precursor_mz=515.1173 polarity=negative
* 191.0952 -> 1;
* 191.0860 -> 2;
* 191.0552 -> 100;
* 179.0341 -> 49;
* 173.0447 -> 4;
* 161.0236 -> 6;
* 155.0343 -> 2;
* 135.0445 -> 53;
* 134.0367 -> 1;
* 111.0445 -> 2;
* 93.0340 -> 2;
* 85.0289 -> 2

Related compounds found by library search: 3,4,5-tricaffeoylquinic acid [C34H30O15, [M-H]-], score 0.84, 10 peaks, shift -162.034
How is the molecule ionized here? [M-H]-
Monoisotopic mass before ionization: 516.1268
Possible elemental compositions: C25H27Cl2N4O2P (-0.6 ppm), C18H26F6O8S (-1.3 ppm), C23H25N4O6PS (+2.6 ppm), C25H24O12 (-4.3 ppm), C32H24Cl2F2 (+4.4 ppm); 280 CHNOPSFCl formulas within 5 ppm
Which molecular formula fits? C25H24O12
Which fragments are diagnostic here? 191.0552 = quinate; 179.0341 = caffeate
Structure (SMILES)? O=C(C=Cc1ccc(O)c(O)c1)OC1CC(O)(C(=O)O)CC(OC(=O)C=Cc2ccc(O)c(O)c2)C1O
What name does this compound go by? Dicaffeoylquinic acid
Source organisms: Ipomoea batatas, Solidago canadensis, Pyrus communis, Phagnalon rupestre, among others
Which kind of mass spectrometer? Orbitrap ID-X
Collision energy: NCE 60
